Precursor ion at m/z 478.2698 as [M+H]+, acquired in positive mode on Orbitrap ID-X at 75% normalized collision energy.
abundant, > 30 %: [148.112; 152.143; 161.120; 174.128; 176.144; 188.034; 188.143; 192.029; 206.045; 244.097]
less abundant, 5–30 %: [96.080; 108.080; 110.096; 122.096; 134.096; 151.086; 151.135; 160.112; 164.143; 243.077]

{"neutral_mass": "477.2628", "formula": "C28H35N3O4", "rdbe": "13", "smiles": "CC1CCN2CC34CC5(C(=O)Nc6c5ccc5c6C(=O)CC(C)(C)O5)C(C)(C)C3CC12C(=O)N4C"}
